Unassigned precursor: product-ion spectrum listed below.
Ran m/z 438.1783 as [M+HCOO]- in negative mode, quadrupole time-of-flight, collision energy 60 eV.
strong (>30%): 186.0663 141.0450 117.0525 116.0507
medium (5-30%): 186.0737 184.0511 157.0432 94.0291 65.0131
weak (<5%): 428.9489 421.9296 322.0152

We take [M+HCOO]-, so the intact neutral weighs 438.1783 - 44.9982 = 393.1801 Da.
Entry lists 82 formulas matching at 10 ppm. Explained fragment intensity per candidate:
C21H23N5O3 0.0 ppm, 95%
C19H25F2N5S +0.6 ppm, 98%
C13H27N7O5S +1.7 ppm, 98%
Parsimony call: C21H23N5O3 (0.0 ppm, RDBE 13) beats C19H25F2N5S, which covers the fragments equally but needs more heteroatom kinds.
Key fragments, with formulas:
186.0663 C10H8N3O-, loss of C12H16N2O4
184.0511 C10H6N3O-, loss of C12H18N2O4
141.0450 C9H5N2-, loss of C13H19N3O5
116.0507 C8H6N-, loss of C14H18N4O5
94.0291 C5H4NO-, loss of C17H20N4O4
For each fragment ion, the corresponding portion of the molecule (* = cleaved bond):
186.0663 *c1cc(C(N)=O)n(-c2ccccc2)n1
184.0511 *c1cc(C(N)=O)n(-c2ccccc2)n1
141.0450 *c1cc(*)n(-c2ccccc2)n1
94.0291 *Oc1ccc(*)cn1
The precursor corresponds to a C21H23N5O3 species with structure CC(C)(C)Oc1ccc(CNC(=O)c2cc(C(N)=O)n(-c3ccccc3)n2)cn1.
